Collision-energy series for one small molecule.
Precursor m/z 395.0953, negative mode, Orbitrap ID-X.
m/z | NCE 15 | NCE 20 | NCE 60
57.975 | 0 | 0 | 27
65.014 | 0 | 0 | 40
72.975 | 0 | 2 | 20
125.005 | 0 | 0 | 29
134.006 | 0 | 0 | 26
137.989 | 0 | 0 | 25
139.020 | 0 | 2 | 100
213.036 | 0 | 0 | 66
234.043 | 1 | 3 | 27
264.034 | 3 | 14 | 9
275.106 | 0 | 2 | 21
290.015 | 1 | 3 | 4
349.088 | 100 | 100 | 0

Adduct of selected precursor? [M+HCOO]-. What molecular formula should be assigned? C16H19ClN4OS. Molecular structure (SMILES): CCCNC(=O)CSc1cc(NCc2ccc(Cl)cc2)ncn1.
